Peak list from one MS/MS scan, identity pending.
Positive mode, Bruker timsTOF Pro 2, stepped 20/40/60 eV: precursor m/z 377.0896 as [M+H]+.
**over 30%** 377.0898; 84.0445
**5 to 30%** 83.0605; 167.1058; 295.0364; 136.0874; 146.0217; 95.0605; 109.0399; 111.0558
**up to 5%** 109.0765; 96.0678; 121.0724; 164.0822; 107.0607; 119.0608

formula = C14H15F3N4O3S
smiles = Cn1cc(C2OCCC2NS(=O)(=O)c2ccc(C(F)(F)F)nc2)cn1
name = N-[(2R,3S)-2-(1-methyl-1H-pyrazol-4-yl)oxolan-3-yl]-6-(trifluoromethyl)pyridine-3-sulfonamide
